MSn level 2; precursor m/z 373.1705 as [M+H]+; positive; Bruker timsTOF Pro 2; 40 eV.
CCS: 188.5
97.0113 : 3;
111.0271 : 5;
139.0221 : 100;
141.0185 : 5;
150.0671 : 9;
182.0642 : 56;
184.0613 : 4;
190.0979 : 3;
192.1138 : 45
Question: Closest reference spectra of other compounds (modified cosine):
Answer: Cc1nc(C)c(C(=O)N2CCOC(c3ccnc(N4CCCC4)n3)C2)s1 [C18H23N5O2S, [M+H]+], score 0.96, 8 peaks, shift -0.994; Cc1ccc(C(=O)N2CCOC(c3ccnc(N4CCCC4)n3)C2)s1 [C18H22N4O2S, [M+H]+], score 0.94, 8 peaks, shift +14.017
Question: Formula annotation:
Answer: C19H24N4O2S
Question: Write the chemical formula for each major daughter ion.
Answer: 192.1138 C10H14N3O+, 182.0642 C9H12NOS+, 139.0221 C7H7OS+
Question: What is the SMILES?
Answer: C1CCN(c2nccc(C3CN(C(=O)c4sccc4CC)CCO3)n2)C1
